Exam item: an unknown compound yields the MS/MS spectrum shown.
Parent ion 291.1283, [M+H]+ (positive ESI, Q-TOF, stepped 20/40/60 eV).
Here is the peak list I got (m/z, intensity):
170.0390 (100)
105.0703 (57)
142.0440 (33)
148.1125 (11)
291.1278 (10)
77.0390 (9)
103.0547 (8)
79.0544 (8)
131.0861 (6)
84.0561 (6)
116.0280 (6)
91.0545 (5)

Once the [M+H]+ adduct is accounted for, M = 291.1283 - 1.0073 = 290.1210 Da.
10 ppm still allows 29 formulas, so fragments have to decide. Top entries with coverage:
C11H19FN4O2S -0.9 ppm, 100%
C12H23N2O2PS -2.6 ppm, 100%
C14H18N4OS +3.1 ppm, 100%
Tie-break: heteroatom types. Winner C14H18N4OS (+3.1 ppm, RDBE 8); runner-up C11H19FN4O2S needs more element kinds.
The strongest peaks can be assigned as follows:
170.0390 C6H8N3OS+, loss of C8H11N
148.1125 C10H14N+, loss of C4H5N3OS
142.0440 C5H8N3S+, loss of C9H11NO
105.0703 C8H9+, loss of C6H10N4OS
77.0390 C6H5+, loss of C8H14N4OS; phenyl
Substructures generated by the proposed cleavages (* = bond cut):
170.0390 *C(=O)C(C)Sc1nncn1C
142.0440 *C(C)Sc1nncn1C
105.0703 *CCc1ccccc1
77.0390 *c1ccccc1
The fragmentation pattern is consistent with CC(Sc1nncn1C)C(=O)NCCc1ccccc1, formula C14H18N4OS.
